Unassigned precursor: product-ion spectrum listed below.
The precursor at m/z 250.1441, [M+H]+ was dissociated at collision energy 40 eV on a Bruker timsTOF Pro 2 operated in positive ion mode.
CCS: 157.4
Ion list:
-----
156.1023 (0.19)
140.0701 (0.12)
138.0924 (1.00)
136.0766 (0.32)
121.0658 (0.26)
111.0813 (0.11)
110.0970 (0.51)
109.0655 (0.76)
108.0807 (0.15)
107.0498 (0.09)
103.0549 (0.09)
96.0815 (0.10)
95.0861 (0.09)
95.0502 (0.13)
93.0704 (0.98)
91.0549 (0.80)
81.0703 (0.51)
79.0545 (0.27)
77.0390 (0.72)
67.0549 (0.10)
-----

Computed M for [M+H]+: 250.1441 - 1.0073 = 249.1368
Within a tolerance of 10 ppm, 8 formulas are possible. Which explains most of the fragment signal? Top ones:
C14H19NO3 +1.3 ppm, 98%
C7H19N7OS -1.4 ppm, 55%
C8H20N5O2P +5.5 ppm, 69%
C7H16FN7O2 +7.5 ppm, 78%
C12H16FN5 -8.6 ppm, 59%
Result: C14H19NO3 explains the most MS/MS signal at +1.3 ppm, RDBE 6.
Which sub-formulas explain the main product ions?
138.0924 C8H12NO+, loss of C6H8O2
136.0766 C8H10NO+, loss of C6H10O2
110.0970 C7H12N+, loss of C7H8O3
109.0655 C7H9O+, loss of C7H11NO2
93.0704 C7H9+, loss of C7H11NO3
91.0549 C7H7+, loss of C7H13NO3
81.0703 C6H9+, loss of C8H11NO3
79.0545 C6H7+, loss of C8H13NO3
77.0390 C6H5+, loss of C8H15NO3
Observed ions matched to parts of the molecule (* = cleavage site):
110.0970 *C1CC12CCN(*)CC2
Final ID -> O=C(O)C1CC12CCN(C(=O)C1CC=CC1)CC2 | C14H19NO3
